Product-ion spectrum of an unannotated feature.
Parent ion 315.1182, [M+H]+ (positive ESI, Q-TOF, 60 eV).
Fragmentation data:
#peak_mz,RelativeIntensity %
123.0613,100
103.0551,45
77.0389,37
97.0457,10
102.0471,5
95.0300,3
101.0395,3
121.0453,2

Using [M+H]+, the arithmetic 315.1182 - 1.0073 gives 314.1109 Da for M.
formula_candidates=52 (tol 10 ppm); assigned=C14H19FN2O3S; error=+2.8 ppm; rdbe=6
The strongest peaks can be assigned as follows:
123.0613 C8H8F+, loss of C6H12N2O3S
97.0457 C6H6F+, loss of C8H14N2O3S
77.0389 C6H5+, loss of C8H15FN2O3S; phenyl
Candidate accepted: CCC1C(=O)NCCN1S(=O)(=O)Cc1ccc(C)cc1F, C14H19FN2O3S.
